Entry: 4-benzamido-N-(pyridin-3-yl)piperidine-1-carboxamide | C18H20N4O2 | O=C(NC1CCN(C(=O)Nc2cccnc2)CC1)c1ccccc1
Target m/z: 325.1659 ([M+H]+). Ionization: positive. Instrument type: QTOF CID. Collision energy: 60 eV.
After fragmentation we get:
# LARGE (above 30% of base peak)
121.0400
# MEDIUM (5-30%)
77.0395 78.0347 93.0451 105.0339
# SMALL (below 5%)
94.0289
CCS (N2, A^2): 180.9
